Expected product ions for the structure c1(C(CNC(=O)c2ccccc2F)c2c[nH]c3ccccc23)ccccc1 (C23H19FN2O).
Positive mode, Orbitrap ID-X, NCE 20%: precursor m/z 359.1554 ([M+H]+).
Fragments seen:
dominant, above 30% of base peak: 123.0243 [C7H4FO+] / 220.1124 [C16H14N+] / 242.0979 [C15H13FNO+]
